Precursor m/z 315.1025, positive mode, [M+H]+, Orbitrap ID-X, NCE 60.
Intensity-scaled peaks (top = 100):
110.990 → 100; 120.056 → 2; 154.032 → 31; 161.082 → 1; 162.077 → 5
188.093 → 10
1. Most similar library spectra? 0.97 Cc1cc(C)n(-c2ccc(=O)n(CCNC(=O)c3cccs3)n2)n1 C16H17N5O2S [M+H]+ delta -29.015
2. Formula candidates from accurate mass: C14H14N6OS (+0.8 ppm), C10H19FN2O6S (+1.4 ppm), C13H16ClFN4O2 (+2.0 ppm), C13H18F4O2S (-3.6 ppm), C12H24FO2PS2 (+4.1 ppm); 32 CHNOPSFCl formulas within 5 ppm
3. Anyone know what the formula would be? C14H14N6OS
4. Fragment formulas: 188.093 C9H10N5+, 162.077 C7H8N5+, 154.032 C7H8NOS+, 110.990 C5H3OS+
5. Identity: N-(2-((6-(1H-pyrazol-1-yl)pyridazin-3-yl)amino)ethyl)thiophene-2-carboxamide
6. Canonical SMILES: O=C(NCCNc1ccc(-n2cccn2)nn1)c1cccs1
